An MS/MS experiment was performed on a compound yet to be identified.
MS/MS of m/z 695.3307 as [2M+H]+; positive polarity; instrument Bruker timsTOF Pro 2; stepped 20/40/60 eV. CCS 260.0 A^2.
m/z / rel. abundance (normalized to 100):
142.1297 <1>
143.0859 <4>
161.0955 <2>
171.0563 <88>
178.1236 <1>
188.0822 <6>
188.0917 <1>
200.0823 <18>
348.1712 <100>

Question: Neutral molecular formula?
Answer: C21H21N3O2
Question: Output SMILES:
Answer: O=C(NCC1CCOC1c1ccccc1)c1c[nH]nc1-c1ccccc1
